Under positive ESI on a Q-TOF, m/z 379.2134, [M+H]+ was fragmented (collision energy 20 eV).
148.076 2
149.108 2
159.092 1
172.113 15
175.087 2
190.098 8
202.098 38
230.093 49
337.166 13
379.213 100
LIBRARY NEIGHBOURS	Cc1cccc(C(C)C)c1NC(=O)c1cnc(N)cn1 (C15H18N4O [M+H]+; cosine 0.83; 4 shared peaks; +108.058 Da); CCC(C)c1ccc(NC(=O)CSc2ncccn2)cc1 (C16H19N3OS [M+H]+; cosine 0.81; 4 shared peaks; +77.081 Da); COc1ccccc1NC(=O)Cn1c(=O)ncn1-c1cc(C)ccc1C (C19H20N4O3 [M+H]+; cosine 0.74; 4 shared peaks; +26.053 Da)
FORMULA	C22H26N4O2
FRAGMENTS	230.093 C12H12N3O2+; 202.098 C11H12N3O+; 172.113 C12H14N+
SMILES	Cc1ccc(C)c(-n2cnc(=O)n2CC(=O)Nc2c(C)cccc2C(C)C)c1
NAME	2-[2-(2,5-dimethylphenyl)-5-oxo-2,5-dihydro-1H-1,2,4-triazol-1-yl]-N-[2-methyl-6-(propan-2-yl)phenyl]acetamide
